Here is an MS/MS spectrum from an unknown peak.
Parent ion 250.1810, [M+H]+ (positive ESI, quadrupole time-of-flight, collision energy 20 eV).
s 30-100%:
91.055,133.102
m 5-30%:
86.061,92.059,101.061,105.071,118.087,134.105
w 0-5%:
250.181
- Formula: C15H23NO2
- SMILES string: COC(C)CC(=O)NC(c1ccccc1)C(C)C
